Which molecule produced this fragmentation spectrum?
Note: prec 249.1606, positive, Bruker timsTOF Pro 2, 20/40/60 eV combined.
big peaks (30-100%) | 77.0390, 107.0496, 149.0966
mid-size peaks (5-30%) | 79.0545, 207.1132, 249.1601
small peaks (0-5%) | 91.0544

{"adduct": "[M+H]+", "formula": "C14H20N2O2", "smiles": "C=CCNC(=O)NCc1cccc(OC(C)C)c1"}
